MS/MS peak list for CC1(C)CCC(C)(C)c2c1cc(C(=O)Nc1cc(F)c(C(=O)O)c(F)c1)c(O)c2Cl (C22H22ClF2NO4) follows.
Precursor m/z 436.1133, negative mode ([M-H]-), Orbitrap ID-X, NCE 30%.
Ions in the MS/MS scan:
LARGE [> 30 %]: 392.122 [C21H21ClF2NO2-]
MEDIUM [5–30 %]: 372.116 [C21H20ClFNO2-] 436.112 [C22H21ClF2NO4-]
